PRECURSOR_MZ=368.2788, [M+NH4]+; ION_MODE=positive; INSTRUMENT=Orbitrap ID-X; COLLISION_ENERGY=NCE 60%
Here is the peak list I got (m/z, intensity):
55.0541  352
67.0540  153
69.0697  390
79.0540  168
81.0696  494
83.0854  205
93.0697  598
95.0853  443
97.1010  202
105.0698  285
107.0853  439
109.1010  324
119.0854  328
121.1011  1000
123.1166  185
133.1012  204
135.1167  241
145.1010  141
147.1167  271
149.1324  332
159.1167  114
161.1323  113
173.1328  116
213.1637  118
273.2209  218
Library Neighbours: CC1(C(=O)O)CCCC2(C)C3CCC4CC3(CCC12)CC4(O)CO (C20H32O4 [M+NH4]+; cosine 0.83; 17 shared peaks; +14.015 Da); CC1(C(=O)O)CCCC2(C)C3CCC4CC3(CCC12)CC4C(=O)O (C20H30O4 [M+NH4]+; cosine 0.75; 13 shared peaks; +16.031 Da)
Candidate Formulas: C19H36F2OS (-1.5 ppm), C21H34O4 (-2.1 ppm), C12H28F2N10 (-4.8 ppm); 9 CHNOPSFCl formulas within 5 ppm
Formula: C21H34O4
Precursor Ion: C21H38NO4+
Fragments: 121.1011 C9H13+, 93.0697 C7H9+, 81.0696 C6H9+
Class: Prenol lipids / Diterpenoids
Groups: carboxylic acid, ester, methoxy
Smiles: C=C1CCC2C(C)(C(=O)OC)CCCC2(C)C1CCC(C)CC(=O)O
Name: 1-Naphthalenepentanoic acid, decahydro-5-(methoxycarbonyl)-beta,5,8a-trimethyl-2-methylene-
